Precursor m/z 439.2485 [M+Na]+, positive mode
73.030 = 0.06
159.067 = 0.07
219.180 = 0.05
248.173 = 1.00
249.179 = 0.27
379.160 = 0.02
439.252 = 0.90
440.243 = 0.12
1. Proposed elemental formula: C23H33FN4O2
2. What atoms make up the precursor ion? C23H33FN4NaO2+
3. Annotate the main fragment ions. 248.173 C12H23N3NaO+
4. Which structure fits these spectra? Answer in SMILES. CN1CCN(C(=O)CC2CCN(C(=O)NC3CC(c4cccc(F)c4)C3)CC2)CC1
5. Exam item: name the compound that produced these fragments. 4-[2-(4-methylpiperazin-1-yl)-2-oxoethyl]-N-[(1r,3r)-3-(3-fluorophenyl)cyclobutyl]piperidine-1-carboxamide
6. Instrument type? Bruker timsTOF Pro 2
7. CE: 40 eV
8. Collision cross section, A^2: 217.3
